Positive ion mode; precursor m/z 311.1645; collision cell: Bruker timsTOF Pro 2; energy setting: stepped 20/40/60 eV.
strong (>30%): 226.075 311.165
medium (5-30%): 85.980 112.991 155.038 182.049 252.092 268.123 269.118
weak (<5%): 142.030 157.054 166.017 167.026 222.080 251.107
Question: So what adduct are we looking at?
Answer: [M+H]+
Question: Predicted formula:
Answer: C15H23ClN4O
Question: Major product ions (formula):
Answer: 269.118 C12H18ClN4O+, 226.075 C10H13ClN3O+, 182.049 C8H9ClN3+, 155.038 C7H8ClN2+, 112.991 C4H2ClN2+
Question: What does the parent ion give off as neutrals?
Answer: C3H6 (propene) to 269.118
Question: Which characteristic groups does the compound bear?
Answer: amide, tertiary amine, piperazine, pyrimidine, aryl chloride
Question: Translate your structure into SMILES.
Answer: N1(C(=O)c2nc(C(C)C)ncc2Cl)CCN(C(C)C)CC1
Question: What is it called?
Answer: 5-chloro-2-(propan-2-yl)-4-[4-(propan-2-yl)piperazine-1-carbonyl]pyrimidine
